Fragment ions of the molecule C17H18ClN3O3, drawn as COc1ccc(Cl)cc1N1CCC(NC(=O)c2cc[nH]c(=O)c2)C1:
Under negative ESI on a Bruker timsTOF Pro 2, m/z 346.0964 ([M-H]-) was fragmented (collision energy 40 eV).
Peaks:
strong (>30%): 94.030 137.035 163.051
medium (5-30%): 140.999 142.007 151.051 194.038
weak (<5%): 148.027 154.005 168.022 191.082 284.057 346.094
Ion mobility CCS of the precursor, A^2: 192.0
